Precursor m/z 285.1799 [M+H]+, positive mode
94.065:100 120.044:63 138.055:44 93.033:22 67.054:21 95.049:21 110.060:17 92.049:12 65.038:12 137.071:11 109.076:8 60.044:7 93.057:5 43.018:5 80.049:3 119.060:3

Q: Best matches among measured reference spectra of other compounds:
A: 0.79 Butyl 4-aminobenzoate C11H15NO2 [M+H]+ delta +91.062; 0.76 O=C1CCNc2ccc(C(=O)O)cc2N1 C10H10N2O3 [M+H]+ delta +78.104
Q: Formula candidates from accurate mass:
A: C8H25N6O3P (+0.2 ppm), C15H25FN2S (+1.3 ppm), C13H27F2O2P (+3.3 ppm), C14H24N2O4 (-3.5 ppm); 7 CHNOPSFCl formulas within 5 ppm
Q: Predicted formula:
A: C14H24N2O4
Q: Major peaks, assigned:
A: 138.055 C7H8NO2+; 120.044 C7H6NO+; 110.060 C6H8NO+; 95.049 C6H7O+; 94.065 C6H8N+; 93.033 C6H5O+; 92.049 C6H6N+; 67.054 C5H7+
Q: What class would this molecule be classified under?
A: Organic acids and derivatives > Carboxylic acids and derivatives > Amino acids, peptides, and analogues
Q: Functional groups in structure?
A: carboxylic acid; amide; primary amine
Q: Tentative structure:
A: CCC(CC)OC1C=C(C(=O)O)CC(N)C1NC(C)=O
Q: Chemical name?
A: Oseltamivir acid
Q: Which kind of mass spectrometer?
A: Orbitrap ID-X
Q: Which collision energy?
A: NCE 60
